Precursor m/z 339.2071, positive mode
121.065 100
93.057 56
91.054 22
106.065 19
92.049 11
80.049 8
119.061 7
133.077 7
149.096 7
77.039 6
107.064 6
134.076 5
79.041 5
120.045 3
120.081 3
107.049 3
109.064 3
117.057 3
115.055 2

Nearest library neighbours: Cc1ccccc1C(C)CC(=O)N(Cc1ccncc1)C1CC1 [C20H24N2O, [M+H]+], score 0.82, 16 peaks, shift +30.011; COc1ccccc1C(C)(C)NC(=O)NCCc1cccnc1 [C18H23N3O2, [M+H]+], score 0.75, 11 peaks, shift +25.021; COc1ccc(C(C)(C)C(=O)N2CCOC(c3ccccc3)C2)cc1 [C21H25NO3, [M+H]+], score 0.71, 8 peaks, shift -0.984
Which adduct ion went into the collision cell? [M+H]+
Possible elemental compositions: C21H26N2O2 (+1.2 ppm), C18H30ClF3 (+3.0 ppm), C17H22N8 (+9.1 ppm); 30 CHNOPSFCl formulas within 10 ppm
Which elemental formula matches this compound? C21H26N2O2
Tentative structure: O(C)c1ccc(C(CC)CC(=O)N(Cc2ccncc2)C2CC2)cc1
Compound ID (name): N-cyclopropyl-3-(4-methoxyphenyl)-N-[(pyridin-4-yl)methyl]pentanamide
MS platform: Bruker timsTOF Pro 2
CE: 60 eV
Collision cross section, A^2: 179.0
